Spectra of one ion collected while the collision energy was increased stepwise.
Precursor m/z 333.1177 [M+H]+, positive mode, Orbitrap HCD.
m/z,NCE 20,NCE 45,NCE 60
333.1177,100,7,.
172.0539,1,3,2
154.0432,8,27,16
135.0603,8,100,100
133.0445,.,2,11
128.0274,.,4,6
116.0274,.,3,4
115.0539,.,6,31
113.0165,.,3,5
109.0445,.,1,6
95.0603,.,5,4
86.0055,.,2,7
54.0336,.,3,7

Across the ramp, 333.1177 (C16H18FN4OS+) is the base peak at the low end and 135.0603 (C9H8F+) at the high end.
{"formula": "C16H17FN4OS", "smiles": "Cc1nnc(N2CC(NC(=O)C3(c4ccc(F)cc4)CC3)C2)s1"}
